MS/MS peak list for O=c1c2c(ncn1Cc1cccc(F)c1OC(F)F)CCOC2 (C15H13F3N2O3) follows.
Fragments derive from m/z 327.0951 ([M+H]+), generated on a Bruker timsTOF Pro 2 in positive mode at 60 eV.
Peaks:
77.038:15% C6H5+, 83.029:3% C5H4F+, 95.029:2% C6H4F+, 97.045:9% C6H6F+, 105.033:9% C7H5O+, 109.045:5% C7H6F+, 125.040:100% C7H6FO+, 127.037:6%
